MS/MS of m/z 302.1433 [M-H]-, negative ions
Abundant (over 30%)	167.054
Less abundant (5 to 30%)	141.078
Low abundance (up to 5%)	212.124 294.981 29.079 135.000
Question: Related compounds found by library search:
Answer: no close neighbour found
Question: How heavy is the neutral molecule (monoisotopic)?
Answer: 303.1507
Question: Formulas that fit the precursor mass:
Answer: C12H19F2N5O2 (-0.3 ppm), C13H23FN3O2P (-2.0 ppm), C11H24ClF2N3O2 (-6.4 ppm), C14H26ClN3S (-10.0 ppm); 21 CHNOPSFCl formulas within 10 ppm
Question: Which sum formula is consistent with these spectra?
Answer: C12H19F2N5O2
Question: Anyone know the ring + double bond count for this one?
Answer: 5
Question: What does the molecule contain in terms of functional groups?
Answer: methoxy, urea, piperidine
Question: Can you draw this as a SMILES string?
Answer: COCc1nnc(CNC(=O)N2CCC(F)(F)CC2C)[nH]1
Question: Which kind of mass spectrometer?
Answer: Bruker timsTOF Pro 2
Question: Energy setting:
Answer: 20 eV
Question: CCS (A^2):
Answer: 193.0
